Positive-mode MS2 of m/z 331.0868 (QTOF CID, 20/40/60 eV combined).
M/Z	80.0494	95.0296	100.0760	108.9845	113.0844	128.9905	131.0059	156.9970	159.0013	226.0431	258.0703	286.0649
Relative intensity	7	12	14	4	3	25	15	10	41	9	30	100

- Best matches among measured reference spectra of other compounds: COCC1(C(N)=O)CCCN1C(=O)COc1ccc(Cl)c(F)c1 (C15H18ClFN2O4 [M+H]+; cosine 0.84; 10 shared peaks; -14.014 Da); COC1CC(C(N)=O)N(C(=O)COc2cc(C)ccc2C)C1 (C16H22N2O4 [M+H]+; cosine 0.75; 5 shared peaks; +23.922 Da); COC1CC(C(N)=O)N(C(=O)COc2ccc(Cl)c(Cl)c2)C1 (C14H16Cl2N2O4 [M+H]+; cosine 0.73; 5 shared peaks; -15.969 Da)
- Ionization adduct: [M+H]+
- Proposed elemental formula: C14H16ClFN2O4
- Can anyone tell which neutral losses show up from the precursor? CH3NO (formamide (or NH3 + CO)) to 286.0649
- Substructures: amide; methoxy; benzene ring; pyrrolidine; aryl fluoride; aryl chloride
- Molecular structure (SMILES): c1(F)ccc(OCC(=O)N2CC(OC)CC2C(N)=O)cc1Cl
- Name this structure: (2S,4S)-1-[2-(3-chloro-4-fluorophenoxy)acetyl]-4-methoxypyrrolidine-2-carboxamide
